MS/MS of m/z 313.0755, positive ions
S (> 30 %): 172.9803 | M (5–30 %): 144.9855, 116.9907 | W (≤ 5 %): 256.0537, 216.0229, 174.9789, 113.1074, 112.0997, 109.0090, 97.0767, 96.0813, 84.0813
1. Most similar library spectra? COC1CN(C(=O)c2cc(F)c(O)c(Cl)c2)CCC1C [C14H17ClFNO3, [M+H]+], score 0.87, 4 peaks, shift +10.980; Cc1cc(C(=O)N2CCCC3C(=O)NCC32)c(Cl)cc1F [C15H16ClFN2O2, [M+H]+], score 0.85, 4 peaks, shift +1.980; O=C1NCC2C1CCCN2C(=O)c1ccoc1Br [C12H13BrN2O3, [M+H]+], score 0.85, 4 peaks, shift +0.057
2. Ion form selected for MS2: [M+H]+
3. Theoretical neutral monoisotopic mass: 312.0677
4. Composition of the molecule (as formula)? C14H14ClFN2O3
5. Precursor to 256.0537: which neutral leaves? C2H3NO
6. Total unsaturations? 8
7. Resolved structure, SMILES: O=C(c1cc(F)c(O)c(Cl)c1)N1CCN(C2CC2)C(=O)C1
8. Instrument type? Bruker timsTOF Pro 2
9. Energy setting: 40 eV
10. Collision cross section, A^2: 172.8
